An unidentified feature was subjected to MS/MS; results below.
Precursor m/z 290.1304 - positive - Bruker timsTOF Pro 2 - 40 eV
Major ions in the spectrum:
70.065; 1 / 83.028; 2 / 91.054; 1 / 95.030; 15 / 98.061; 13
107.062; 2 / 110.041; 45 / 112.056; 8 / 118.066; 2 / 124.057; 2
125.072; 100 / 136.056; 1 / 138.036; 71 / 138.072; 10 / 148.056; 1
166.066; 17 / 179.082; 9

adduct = [M+H]+
precursor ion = C15H17FN3O2+
formula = C15H16FN3O2
rdbe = 9
name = 3-(4,5-dimethyl-6-oxo-1,6-dihydropyrimidin-1-yl)-N-(3-fluorophenyl)propanamide
smiles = Cc1ncn(CCC(=O)Nc2cccc(F)c2)c(=O)c1C
